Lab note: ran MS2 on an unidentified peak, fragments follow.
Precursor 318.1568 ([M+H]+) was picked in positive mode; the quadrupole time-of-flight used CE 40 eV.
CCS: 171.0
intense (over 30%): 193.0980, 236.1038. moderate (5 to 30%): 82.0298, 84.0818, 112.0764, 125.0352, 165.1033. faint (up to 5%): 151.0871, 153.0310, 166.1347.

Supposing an [M+H]+ ion, M works out to 318.1568 - 1.0073 = 317.1495 Da.
Candidates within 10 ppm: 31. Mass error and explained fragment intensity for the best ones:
C12H20FN5O4 -1.3 ppm, 100%
C15H19N5O3 +2.3 ppm, 100%
C13H24N3O4P -2.9 ppm, 100%
Tie-break: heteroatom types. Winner C15H19N5O3 (+2.3 ppm, RDBE 9); runner-up C12H20FN5O4 needs more element kinds.
Main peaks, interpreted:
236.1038 C11H14N3O3+, loss of C4H6N2
125.0352 C5H5N2O2+, loss of C10H15N3O
112.0764 C6H10NO+, loss of C9H10N4O2
84.0818 C5H10N+, loss of C10H10N4O3
82.0298 C4H4NO+, loss of C11H16N4O2
Pieces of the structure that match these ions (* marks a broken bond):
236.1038 *CC1CCCN1C(=O)Cn1ccc(=O)[nH]c1=O
125.0352 *Cn1ccc(=O)[nH]c1=O
84.0818 *CC1CCCN1*
Structure: O=c1[nH]c(=O)ccn1CC(=O)N1CCCC1Cn1cc(C)cn1 (C15H19N5O3).
